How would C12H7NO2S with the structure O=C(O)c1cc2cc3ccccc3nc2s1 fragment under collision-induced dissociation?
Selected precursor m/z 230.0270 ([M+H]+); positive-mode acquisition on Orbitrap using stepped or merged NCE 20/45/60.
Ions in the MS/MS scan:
<mz>230.027 202.032 186.037 185.029 154.065 142.065 140.049 115.054</mz>
<intensity>100 3 65 5 4 11 4 22</intensity>
<assignment>"C12H8NO2S+" "C11H8NOS+" "C11H8NS+" "C11H7NS+" "" "" "" ""</assignment>
